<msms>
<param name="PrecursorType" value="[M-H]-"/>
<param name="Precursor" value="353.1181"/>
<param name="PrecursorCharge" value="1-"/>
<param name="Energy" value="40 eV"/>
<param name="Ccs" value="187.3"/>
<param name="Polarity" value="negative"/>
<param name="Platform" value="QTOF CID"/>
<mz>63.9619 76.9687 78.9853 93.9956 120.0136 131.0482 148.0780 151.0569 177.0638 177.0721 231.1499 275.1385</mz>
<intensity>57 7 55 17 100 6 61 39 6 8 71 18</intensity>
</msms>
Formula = C16H22N2O5S
Smiles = CS(=O)(=O)N1CCCN(C(=O)CCc2ccc(C(=O)O)cc2)CC1
